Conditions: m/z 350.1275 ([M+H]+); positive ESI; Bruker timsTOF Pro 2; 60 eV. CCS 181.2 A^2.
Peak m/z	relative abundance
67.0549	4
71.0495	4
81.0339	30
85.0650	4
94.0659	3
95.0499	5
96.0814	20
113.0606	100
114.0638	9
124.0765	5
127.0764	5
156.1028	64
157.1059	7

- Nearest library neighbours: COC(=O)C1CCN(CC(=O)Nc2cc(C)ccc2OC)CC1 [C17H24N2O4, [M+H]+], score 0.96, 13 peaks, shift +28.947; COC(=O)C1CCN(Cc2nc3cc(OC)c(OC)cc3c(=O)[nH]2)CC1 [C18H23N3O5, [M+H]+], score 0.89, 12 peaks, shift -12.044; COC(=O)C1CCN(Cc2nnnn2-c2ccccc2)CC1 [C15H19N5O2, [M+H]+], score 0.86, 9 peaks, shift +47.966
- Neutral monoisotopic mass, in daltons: 349.1193
- What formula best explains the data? C17H20ClN3O3
- Annotated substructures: ester; methoxy; tertiary amine; benzene ring; piperidine; aryl chloride
- Any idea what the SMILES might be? COC(=O)C1CCN(CCc2nc(-c3cccc(Cl)c3)no2)CC1
